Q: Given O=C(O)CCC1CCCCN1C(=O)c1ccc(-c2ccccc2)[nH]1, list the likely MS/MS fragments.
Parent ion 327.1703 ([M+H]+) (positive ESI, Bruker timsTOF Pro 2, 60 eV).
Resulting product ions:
81.0700 2
95.0858 2
115.0547 100
122.0969 3
140.1073 9
142.0659 7
170.0606 21
